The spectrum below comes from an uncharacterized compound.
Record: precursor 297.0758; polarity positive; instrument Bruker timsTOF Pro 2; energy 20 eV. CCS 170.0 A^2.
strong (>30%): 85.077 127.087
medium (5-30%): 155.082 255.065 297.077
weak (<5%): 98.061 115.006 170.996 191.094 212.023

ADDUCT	[M+H]+
FORMULA	C12H13ClN4O3
GROUPS	amide; primary amine; pyrrolidine; furan; aryl chloride
SMILES	CC(=O)N1CCC(N)(c2nc(-c3ccc(Cl)o3)no2)C1
